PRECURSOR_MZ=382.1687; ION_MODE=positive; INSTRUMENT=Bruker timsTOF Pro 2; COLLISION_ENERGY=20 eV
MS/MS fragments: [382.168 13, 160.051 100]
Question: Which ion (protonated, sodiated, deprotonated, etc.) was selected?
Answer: [M+H]+
Question: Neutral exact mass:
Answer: 381.1601
Question: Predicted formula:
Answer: C20H20FN5O2
Question: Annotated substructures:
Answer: amide; benzene ring; piperazine; pyrazole; pyrimidine; aryl fluoride
Question: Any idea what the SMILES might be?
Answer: c1c(C(=O)N2CCN(C(=O)c3cnn4ccc(C)nc34)CC2)ccc(C)c1F
Question: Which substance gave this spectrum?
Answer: 1-(3-fluoro-4-methylbenzoyl)-4-{5-methylpyrazolo[1,5-a]pyrimidine-3-carbonyl}piperazine
